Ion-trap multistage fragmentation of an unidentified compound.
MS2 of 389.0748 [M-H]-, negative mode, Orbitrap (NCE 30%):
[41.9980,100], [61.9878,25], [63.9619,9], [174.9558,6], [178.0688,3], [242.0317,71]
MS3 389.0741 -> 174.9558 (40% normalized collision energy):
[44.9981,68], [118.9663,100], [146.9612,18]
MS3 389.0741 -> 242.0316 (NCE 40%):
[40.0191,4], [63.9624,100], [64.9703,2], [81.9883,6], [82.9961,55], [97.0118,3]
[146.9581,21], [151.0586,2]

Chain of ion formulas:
C17H17N4O3S2- -(C7H5N3O)-> C10H12NO2S2-
1. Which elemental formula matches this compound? C17H18N4O3S2
2. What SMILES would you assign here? O=S(=O)(NC1(c2nc(-c3cccnc3)no2)CCCCC1)c1cccs1
